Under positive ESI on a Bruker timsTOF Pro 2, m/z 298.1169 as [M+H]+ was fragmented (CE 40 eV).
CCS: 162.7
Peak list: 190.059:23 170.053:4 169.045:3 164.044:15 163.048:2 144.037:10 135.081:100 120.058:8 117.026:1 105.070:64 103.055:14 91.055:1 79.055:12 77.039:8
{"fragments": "190.059 C7H7F3N3+; 135.081 C9H11O+; 105.070 C8H9+", "formula": "C14H14F3N3O", "rdbe": "8", "groups": "methoxy, aniline nitrogen, benzene ring, pyrimidine, trifluoromethyl", "smiles": "n1c(C(F)(F)F)ccnc1NC(C)c1ccccc1OC"}
